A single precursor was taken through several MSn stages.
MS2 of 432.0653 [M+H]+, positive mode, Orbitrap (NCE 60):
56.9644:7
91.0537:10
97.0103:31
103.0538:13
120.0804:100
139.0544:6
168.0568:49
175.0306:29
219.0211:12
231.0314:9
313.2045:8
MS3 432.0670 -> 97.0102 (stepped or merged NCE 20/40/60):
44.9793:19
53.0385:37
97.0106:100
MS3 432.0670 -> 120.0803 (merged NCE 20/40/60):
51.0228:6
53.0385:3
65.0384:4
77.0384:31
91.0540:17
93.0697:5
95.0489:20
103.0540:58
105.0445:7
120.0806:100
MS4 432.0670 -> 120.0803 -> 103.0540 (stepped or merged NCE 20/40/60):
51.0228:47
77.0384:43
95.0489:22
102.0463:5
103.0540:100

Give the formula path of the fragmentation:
C21H19ClNO5S+ -(C16H14ClNO5)-> C5H5S+
C21H19ClNO5S+ -(C13H9ClO5S)-> C8H10N+ -(H3N)-> C8H7+
formula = C21H18ClNO5S
smiles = O=C(O)C(Cc1ccccc1)NS(=O)(=O)c1ccc(Oc2ccccc2Cl)cc1
